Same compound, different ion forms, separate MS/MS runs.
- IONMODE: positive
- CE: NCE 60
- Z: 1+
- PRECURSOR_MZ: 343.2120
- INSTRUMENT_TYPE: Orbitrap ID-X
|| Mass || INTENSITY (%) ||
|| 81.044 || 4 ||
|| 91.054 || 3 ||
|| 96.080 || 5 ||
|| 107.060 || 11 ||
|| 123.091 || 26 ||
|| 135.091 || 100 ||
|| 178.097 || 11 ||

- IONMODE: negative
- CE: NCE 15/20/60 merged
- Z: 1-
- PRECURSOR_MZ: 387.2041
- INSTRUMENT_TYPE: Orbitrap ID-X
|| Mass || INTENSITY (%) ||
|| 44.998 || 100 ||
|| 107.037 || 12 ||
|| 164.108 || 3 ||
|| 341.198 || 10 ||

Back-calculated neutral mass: 342.2047 from 343.2120 as [M+H]+; 342.2059 from 387.2041 as [M+HCOO]-.
Question: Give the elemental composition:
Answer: C19H26N4O2
Question: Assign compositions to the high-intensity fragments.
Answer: from the [M+H]+ precursor, 178.097 C9H12N3O+; 135.091 C8H11N2+; 123.091 C7H11N2+; 107.060 C6H7N2+; 96.080 C6H10N+
Question: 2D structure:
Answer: CCCCOc1ccc(NC(=O)NCc2cnn3c2CCCC3)cc1
